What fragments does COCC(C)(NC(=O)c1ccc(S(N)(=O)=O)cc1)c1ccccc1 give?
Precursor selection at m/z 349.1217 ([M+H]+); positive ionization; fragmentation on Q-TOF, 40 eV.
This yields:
tall (over 30%):
115.0546 / 117.0697 / 149.0963
medium (5 to 30%):
91.0541 / 131.0860 / 184.0051 / 185.0096 / 201.0393
short (up to 5%):
105.0695 / 107.0863 / 120.0443 / 121.0283 / 156.0138 / 158.0215 / 184.0091
CCS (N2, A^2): 185.2
